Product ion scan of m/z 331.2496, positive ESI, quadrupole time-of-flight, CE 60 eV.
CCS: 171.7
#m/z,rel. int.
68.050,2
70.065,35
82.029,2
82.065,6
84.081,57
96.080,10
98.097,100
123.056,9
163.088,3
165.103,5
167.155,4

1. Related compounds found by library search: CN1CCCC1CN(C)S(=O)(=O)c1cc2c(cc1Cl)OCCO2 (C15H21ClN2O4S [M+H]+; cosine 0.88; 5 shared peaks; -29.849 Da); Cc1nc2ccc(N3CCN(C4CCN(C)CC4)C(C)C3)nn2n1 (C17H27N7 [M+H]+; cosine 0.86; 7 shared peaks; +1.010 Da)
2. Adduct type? [M+H]+
3. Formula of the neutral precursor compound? C19H30N4O
4. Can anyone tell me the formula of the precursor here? C19H31N4O+
5. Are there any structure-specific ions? 70.065 = pyrrolinium (proline/pyrrolidine immonium)
6. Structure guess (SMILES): CN1CCCC1CN1CCC(Oc2cccnc2N2CCCC2)C1
